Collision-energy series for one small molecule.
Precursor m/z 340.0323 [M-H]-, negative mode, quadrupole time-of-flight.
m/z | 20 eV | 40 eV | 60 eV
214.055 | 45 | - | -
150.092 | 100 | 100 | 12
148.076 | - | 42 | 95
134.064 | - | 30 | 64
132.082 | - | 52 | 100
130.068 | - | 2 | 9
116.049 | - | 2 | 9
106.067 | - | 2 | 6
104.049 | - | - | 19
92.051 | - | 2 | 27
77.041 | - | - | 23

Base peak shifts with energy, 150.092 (C9H12NO-) first, then 132.082 (C9H10N-) at the top of the ramp.
fragments: 214.055 C9H12NO3S-, 150.092 C9H12NO-, 148.076 C9H10NO-, 132.082 C9H10N-, 104.049 C7H6N-, 92.051 C6H6N-, 77.041 C6H5-
formula: C14H15NO5S2
smiles: CC(O)CN(c1ccccc1)S(=O)(=O)c1cc(C(=O)O)cs1
